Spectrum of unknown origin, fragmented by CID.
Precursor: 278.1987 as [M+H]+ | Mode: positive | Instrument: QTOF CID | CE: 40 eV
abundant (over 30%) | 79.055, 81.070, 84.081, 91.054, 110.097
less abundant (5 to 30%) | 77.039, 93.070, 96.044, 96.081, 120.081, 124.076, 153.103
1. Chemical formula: C14H23N5O
2. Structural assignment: CCc1c(C(=O)N2CC(N)C3(CCC3)C2)nnn1CC
